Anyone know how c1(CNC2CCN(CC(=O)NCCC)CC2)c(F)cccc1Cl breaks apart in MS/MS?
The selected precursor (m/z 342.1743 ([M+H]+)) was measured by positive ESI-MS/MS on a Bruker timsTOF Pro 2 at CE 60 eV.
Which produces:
**> 30 %** 96.0807 [C6H10N+] / 72.0807 [C4H10N+] / 143.0061 [C7H5ClF+]
**5–30 %** 84.0806 [C5H10N+] / 124.0756 [C7H10NO+] / 98.0968 [C6H12N+]
**≤ 5 %** 69.0706 [C5H9+]
Collision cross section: 178.2
